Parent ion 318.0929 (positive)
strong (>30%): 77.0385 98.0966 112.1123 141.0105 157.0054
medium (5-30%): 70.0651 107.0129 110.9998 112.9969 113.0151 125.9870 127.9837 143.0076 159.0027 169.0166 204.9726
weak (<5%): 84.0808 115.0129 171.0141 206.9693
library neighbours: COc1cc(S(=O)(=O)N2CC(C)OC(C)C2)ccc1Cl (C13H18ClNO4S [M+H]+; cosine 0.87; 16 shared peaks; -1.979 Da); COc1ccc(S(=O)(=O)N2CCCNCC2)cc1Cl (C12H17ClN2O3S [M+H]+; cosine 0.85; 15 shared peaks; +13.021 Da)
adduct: [M+H]+
formula: C14H20ClNO3S
groups: methoxy, sulfonamide, benzene ring, piperidine, aryl chloride
smiles: COc1cc(S(=O)(=O)N2CC(C)CC(C)C2)ccc1Cl
instrument: Bruker timsTOF Pro 2
collision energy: 40 eV
ccs: 169.7
